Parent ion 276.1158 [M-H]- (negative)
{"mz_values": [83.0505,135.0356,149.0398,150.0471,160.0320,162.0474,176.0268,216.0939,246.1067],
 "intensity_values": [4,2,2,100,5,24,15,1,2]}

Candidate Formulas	C14H16FN3O2 (+1.5 ppm), C11H17F2N3O3 (-2.6 ppm), C17H15N3O (+5.6 ppm), C9H19N5O3S (+8.0 ppm); 17 CHNOPSFCl formulas within 10 ppm
Formula	C14H16FN3O2
Groups	amide, benzene ring, imidazole, aryl fluoride
Smiles	CC(C)C1(C(=O)Nc2nc3ccc(F)cc3[nH]2)COC1
Instrument	Bruker timsTOF Pro 2
Collision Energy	40 eV
Ccs	166.3
